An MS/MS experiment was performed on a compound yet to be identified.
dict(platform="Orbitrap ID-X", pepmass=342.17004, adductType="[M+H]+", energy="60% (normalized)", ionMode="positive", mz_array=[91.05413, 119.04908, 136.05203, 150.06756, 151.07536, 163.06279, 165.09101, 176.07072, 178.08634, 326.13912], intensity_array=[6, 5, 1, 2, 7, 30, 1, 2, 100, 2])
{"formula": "C20H23NO4", "name": "(+)-Corypalmine", "smiles": "COc1cc2c(cc1O)CCN1Cc3c(ccc(OC)c3OC)CC21"}
